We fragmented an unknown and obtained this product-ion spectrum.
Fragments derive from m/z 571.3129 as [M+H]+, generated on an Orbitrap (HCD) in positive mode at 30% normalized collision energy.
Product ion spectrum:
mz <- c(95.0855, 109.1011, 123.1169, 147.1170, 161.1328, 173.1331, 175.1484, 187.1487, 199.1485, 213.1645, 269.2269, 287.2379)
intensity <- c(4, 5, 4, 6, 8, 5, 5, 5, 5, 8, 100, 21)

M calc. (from [M+H]+): 571.3129 - 1.0073 = 570.3056 Da
At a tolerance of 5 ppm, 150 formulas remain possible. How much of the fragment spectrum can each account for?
C36H40F2N2O2 -0.3 ppm, 100%
C26H38F4N8O2 +0.4 ppm, 100%
C26H47ClN8S2 +0.5 ppm, 100%
C30H42N4O7 +0.5 ppm, 100%
C29H46O11 +2.8 ppm, 100%
Rather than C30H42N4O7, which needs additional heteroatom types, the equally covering C29H46O11 is selected (+2.8 ppm, RDBE 7).
Subformula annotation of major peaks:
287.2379 C20H31O+, loss of C9H16O10
269.2269 C20H29+, loss of C9H18O11
213.1645 C16H21+, loss of C13H26O11
199.1485 C15H19+, loss of C14H28O11
187.1487 C14H19+, loss of C15H28O11
175.1484 C13H19+, loss of C16H28O11
161.1328 C12H17+, loss of C17H30O11
147.1170 C11H15+, loss of C18H32O11
109.1011 C8H13+, loss of C21H34O11
What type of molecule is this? Prenol lipids / Terpene glycosides
Hence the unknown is C12(C)CCC(O)C(C)(C)C1CC(OC1OC(CO)C(O)C(O)C1O)C(=C)C2CCC(C)=CCOC(=O)CC(=O)O, corresponding to C29H46O11.
